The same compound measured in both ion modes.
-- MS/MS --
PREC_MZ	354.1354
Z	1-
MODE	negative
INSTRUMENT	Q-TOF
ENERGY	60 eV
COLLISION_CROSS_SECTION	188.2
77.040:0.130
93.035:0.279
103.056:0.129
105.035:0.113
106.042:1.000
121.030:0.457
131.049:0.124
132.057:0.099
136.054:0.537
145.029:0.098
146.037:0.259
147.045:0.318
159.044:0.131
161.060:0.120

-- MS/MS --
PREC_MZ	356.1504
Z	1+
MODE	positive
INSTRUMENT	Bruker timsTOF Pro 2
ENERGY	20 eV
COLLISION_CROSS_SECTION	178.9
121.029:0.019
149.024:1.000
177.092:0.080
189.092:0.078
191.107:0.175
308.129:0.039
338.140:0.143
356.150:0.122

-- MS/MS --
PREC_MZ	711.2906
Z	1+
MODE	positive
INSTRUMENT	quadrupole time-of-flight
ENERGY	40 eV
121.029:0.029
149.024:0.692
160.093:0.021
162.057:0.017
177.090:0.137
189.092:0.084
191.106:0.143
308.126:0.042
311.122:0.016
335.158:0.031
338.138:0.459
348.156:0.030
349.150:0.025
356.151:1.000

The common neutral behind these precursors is 355.1427 from 354.1354 as [M-H]-, 355.1431 from 356.1504 as [M+H]+, 355.1417 from 711.2906 as [2M+H]+.
FORMULA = C20H21NO5
FRAGMENTS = from the [2M+H]+ precursor, 356.151 C20H22NO5+, 338.138 C20H20NO4+, 191.106 C12H15O2+, 177.090 C11H13O2+, 149.024 C8H5O3+
SMILES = COc1cc(CC2CN(C(=O)c3cccc(C(=O)O)c3)C2)cc(OC)c1
